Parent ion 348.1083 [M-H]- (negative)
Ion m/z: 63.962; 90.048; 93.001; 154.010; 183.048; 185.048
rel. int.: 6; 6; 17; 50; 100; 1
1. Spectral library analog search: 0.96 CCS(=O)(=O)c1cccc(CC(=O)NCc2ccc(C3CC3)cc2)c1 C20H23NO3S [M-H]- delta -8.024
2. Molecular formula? C18H20FNO3S
3. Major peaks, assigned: 183.048 C9H11O2S-, 93.001 C2H5O2S-, 90.048 C7H6-, 63.962 O2S-
4. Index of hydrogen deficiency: 9
5. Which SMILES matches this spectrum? CCS(=O)(=O)c1cccc(CC(=O)NCc2ccc(C)c(F)c2)c1
6. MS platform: Bruker timsTOF Pro 2
7. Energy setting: stepped 20/40/60 eV
8. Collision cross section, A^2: 182.1
